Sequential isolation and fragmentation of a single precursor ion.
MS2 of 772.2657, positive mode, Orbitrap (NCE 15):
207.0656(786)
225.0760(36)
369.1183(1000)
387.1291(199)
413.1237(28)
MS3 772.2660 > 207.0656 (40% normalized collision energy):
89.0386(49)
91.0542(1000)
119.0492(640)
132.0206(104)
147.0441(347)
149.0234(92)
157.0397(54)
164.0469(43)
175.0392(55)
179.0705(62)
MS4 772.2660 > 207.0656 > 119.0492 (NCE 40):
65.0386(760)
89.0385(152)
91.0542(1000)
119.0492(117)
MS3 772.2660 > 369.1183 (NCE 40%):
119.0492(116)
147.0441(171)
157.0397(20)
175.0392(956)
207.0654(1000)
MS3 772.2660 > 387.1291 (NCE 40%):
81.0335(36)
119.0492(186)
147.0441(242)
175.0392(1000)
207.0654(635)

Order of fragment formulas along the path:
C34H46NO19+ -(C23H35NO15)-> C11H11O4+ -(C3H4O3)-> C8H7O+
C34H46NO19+ -(C17H25NO10)-> C17H21O9+
C34H46NO19+ -(C17H23NO9)-> C17H23O10+
{"adduct": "[M+NH4]+", "formula": "C34H42O19", "smiles": "COc1cc(C=CC(=O)OCC2OC(OC3(CO)OC(CO)C(O)C3OC(=O)C=Cc3cc(OC)c(O)c(OC)c3)C(O)C(O)C2O)cc(OC)c1O", "name": "3',6-Disinapoylsucrose", "main_genus": "Polygala"}
